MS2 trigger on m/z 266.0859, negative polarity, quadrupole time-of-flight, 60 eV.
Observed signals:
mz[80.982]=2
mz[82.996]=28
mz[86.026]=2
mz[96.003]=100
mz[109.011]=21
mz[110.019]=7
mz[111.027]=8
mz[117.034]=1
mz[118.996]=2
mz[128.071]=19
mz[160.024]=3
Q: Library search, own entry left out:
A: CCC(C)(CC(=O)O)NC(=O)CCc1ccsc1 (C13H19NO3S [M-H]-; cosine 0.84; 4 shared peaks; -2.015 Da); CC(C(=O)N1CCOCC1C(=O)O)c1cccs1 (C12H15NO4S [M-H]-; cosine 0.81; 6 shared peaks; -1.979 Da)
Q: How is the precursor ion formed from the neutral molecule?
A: [M-H]-
Q: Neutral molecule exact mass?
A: 267.0929
Q: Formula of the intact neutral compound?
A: C13H17NO3S
Q: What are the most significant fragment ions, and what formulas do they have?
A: 128.071 C6H10NO2-, 111.027 C6H7S-, 109.011 C6H5S-, 96.003 C5H4S-, 82.996 C4H3S-
Q: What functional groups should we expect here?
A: carboxylic acid; amide; thiophene
Q: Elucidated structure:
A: CC(NC(=O)CCc1ccsc1)(C(=O)O)C1CC1
